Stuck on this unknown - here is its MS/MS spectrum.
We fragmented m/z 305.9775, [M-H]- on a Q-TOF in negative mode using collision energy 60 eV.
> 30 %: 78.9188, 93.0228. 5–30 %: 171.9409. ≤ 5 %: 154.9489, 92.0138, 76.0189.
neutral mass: 306.9844
precursor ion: C13H9BrNO3-
fragments: 154.9489 C6H4Br-, 93.0228 C5H3NO-, 78.9188 Br-
diagnostic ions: 78.9188 = bromide
formula: C13H10BrNO3
rdbe: 9
groups: carboxylic acid, benzene ring, pyridine, aryl bromide
smiles: O=C(O)c1ccc(OCc2ccc(Br)cc2)nc1
